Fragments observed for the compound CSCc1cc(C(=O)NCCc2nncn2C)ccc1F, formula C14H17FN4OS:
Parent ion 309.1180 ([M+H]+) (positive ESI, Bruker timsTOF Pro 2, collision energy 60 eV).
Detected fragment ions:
69.045 44
81.014 23
82.040 31
91.054 42
107.029 380
108.037 999
110.072 572
136.032 356
140.010 48
183.028 42
183.079 32
184.088 33
